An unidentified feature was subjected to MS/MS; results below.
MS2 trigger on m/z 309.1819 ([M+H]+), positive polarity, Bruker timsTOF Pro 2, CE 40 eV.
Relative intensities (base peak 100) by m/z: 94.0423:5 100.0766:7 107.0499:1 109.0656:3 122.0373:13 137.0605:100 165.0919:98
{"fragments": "165.0919 C10H13O2+, 137.0605 C8H9O2+, 122.0373 C7H6O2+", "formula": "C16H24N2O4", "rdbe": "6", "smiles": "CCOc1cc(CNC(=O)C2NCCOC2C)ccc1OC", "name": "(2R,3S)-N-[(3-ethoxy-4-methoxyphenyl)methyl]-2-methylmorpholine-3-carboxamide"}
